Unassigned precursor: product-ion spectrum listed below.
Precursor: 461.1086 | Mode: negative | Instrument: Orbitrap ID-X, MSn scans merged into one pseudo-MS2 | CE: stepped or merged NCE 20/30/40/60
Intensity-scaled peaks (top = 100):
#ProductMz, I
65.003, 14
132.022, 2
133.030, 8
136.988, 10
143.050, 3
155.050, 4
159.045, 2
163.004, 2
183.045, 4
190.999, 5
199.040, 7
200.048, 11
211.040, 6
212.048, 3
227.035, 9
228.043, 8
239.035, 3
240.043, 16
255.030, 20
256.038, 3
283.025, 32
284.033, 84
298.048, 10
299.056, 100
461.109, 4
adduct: [M-H]-
neutral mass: 462.1162
precursor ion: C22H21O11-
fragments: 299.056 C16H11O6-; 284.033 C15H8O6-; 283.025 C15H7O6-; 255.030 C14H7O5-; 240.043 C14H8O4-
neutral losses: C6H10O5 (an anhydrohexose) to 299.056
formula: C22H22O11
rdbe: 12
class: Isoflavonoids
np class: Shikimates and Phenylpropanoids > Isoflavonoids
groups: phenol, alcohol, methoxy, glycoside, benzene ring
name: Tectoridin
smiles: COc1c(OC2OC(CO)C(O)C(O)C2O)cc2occ(-c3ccc(O)cc3)c(=O)c2c1O
